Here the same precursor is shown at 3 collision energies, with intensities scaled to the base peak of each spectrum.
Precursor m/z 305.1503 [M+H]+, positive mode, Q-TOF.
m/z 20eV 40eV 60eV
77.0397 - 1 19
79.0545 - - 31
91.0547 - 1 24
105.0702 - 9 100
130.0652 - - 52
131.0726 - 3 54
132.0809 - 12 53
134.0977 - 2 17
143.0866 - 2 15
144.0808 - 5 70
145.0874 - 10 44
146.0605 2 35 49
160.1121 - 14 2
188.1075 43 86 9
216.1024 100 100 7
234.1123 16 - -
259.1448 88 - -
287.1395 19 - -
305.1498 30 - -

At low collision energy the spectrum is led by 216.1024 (C13H14NO2+); at high energy, 105.0702 (C8H9+) takes over.
Question: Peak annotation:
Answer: 287.1395 C16H19N2O3+, 259.1448 C15H19N2O2+, 216.1024 C13H14NO2+, 188.1075 C12H14NO+, 160.1121 C11H14N+, 146.0605 C9H8NO+, 144.0808 C10H10N+, 143.0866 C11H11+
Question: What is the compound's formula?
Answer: C16H20N2O4
Question: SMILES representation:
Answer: Cc1ccc(N2CCC(C(=O)N(C)CC(=O)O)C2=O)cc1C
